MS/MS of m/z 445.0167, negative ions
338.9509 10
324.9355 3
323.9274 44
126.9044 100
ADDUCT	[M-H]-
NEUTRAL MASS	446.0240
FORMULA	C18H15IN4O2
FRAGMENTS	338.9509 C11H6IN3O2-, 323.9274 C10H3IN3O2-, 126.9044 I-
DIAGNOSTIC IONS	126.9044 = iodide
RDBE	13
GROUPS	methoxy; benzene ring; pyridine; imidazole
SMILES	COc1cc2c(cc1I)ncc1[nH]c(=O)n(C(C)c3ccccn3)c12
INSTRUMENT	Orbitrap ID-X
COLLISION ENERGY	NCE 60%
